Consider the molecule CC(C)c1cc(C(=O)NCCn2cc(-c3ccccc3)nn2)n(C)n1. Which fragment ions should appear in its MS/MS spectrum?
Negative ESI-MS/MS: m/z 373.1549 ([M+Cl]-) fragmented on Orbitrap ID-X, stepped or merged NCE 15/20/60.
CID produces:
data = [(116.0500, 22), (117.0453, 31, "C7H5N2-"), (144.0561, 92, "C8H6N3-"), (337.1776, 100, "C18H21N6O-"), (373.1542, 34)]
